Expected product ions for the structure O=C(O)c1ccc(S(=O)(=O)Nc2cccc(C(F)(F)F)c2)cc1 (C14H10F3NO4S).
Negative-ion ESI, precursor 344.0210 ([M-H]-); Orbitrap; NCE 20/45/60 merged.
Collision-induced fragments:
[93.0341,11]|[159.0298,9]|[160.0377,14]|[176.0503,13]|[234.0537,8]|[236.0693,79]|[280.0594,14]|[344.0211,100]
